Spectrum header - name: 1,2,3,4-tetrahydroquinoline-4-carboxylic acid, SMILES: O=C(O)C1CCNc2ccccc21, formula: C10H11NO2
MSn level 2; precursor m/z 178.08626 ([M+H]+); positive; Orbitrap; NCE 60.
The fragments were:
M/Z, norm. int., ion
77.03822, 0.03, C6H5+
79.05384, 0.06, C6H7+
86.00317, 0.02, 
91.05386, 0.04, C7H7+
93.05693, 0.03, C6H7N+
95.04877, 0.06, 
103.05384, 0.03, C8H7+
105.06948, 0.18, C8H9+
106.06475, 0.06, C7H8N+
115.05386, 0.31, C9H7+
117.05689, 0.90, C8H7N+
130.06479, 0.16, C9H8N+
131.07259, 0.10, C9H9N+
132.08037, 1.00, C9H10N+
133.06439, 0.04, C9H9O+
